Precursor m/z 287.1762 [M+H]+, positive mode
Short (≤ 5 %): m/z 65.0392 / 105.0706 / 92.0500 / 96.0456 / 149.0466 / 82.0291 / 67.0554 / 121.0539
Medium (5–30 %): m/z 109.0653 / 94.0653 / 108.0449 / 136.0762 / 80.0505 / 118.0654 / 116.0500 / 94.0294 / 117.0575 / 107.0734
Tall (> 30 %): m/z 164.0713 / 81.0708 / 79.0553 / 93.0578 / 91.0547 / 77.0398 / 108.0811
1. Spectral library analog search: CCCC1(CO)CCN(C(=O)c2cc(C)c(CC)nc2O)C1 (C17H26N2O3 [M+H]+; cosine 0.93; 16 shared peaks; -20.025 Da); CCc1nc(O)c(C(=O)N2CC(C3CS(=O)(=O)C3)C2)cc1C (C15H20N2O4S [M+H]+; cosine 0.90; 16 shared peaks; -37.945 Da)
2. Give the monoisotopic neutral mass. 286.1681
3. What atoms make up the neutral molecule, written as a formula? C17H22N2O2
4. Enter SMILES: C(C)c1nc(O)c(C(=O)N2CC=CC23CCCC3)cc1C
5. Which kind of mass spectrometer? Bruker timsTOF Pro 2
6. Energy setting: 60 eV
